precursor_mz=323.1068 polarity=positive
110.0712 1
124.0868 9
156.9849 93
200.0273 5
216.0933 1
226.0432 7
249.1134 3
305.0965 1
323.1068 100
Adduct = [M+H]+
Neutral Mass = 322.0997
Candidate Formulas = C15H16ClFN4O (-0.4 ppm), C12H19FN2O5S (-1.1 ppm), C8H15F5N6S (-1.2 ppm), C9H17F3N2O7 (+2.3 ppm), C10H16ClF5N4 (+3.6 ppm); 35 CHNOPSFCl formulas within 5 ppm
Formula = C15H16ClFN4O
Fragments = 226.0432 C11H10ClFNO+; 200.0273 C9H8ClFNO+; 156.9849 C7H3ClFO+; 124.0868 C6H10N3+
Smiles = Cn1ccnc1N1CCN(C(=O)c2c(F)cccc2Cl)CC1
Instrument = Orbitrap ID-X
Collision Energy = merged NCE 20/45/60
